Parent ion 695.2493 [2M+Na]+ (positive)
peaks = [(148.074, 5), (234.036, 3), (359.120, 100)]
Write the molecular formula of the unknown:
C14H19F3N2O4
Sum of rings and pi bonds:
5
Give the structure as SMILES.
CC(CN(C(=O)C1CC(=O)N(CC(F)(F)F)C1)C1CC1)C(=O)O
Which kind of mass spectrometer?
Bruker timsTOF Pro 2
Collision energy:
40 eV
CCS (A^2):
238.2
